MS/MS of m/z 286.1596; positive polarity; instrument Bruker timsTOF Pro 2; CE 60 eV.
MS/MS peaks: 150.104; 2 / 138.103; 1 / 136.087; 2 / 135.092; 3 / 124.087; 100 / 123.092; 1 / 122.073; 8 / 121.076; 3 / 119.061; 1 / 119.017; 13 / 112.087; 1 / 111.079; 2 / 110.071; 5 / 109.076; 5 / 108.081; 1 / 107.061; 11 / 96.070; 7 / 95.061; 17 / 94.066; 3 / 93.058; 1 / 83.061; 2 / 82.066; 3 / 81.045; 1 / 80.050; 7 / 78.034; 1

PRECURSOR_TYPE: [M+H]+
Assigned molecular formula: C13H23N3O2S
Functional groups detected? aniline nitrogen; pyrazole
Which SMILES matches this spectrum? Cc1nn(C2CCS(=O)(=O)C2)c(C)c1NCC(C)C
